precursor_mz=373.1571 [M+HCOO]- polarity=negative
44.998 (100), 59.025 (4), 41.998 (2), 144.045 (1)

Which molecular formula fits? C19H21FN2O2. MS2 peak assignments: 59.025 CH3N2O-. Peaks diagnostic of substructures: 41.998 = cyanate. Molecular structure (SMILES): CC(Cc1ccccc1F)NC(=O)NC1Cc2ccccc2C1O. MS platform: Orbitrap ID-X. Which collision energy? NCE 60%.
